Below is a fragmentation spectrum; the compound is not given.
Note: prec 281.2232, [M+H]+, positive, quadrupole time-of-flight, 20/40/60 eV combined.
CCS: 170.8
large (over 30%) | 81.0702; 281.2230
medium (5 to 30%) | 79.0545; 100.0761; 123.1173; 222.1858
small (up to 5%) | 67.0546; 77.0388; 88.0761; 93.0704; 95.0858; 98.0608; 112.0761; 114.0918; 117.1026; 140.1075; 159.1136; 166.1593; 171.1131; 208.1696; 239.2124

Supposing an [M+H]+ ion, M works out to 281.2232 - 1.0073 = 280.2159 Da.
Neutral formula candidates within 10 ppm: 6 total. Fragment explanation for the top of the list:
C13H29FN2O3 -1.1 ppm, 2%
C16H28N2O2 +3.0 ppm, 100%
C9H25FN8O +8.5 ppm, 25%
The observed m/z 159.1136 matches C7H15N2O2+, which is contained in C16H28N2O2 and absent from C9H25FN8O.
Of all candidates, C16H28N2O2 explains the product ions best (+3.0 ppm, RDBE 4).
Top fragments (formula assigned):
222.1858 C14H24NO+, loss of C2H5NO
159.1136 C7H15N2O2+, loss of C9H14
123.1173 C9H15+, loss of C7H14N2O2
114.0918 C6H12NO+, loss of C10H17NO
100.0761 C5H10NO+, loss of C11H19NO; methylene-morpholinium
95.0858 C7H11+, loss of C9H18N2O2
81.0702 C6H9+, loss of C10H20N2O2
79.0545 C6H7+, loss of C10H22N2O2
Each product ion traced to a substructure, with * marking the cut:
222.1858 *CC1CN(CC2C(C)=CCCC2C)CCO1
159.1136 *N1CCOC(CNC(C)=O)C1
123.1173 *CC1C(C)=CCCC1C
114.0918 *CC1CN(C*)CCO1
Result: N-({4-[(2,6-dimethylcyclohex-2-en-1-yl)methyl]morpholin-2-yl}methyl)acetamide | C16H28N2O2 | CC(=O)NCC1CN(CC2C(C)=CCCC2C)CCO1
Mirror-image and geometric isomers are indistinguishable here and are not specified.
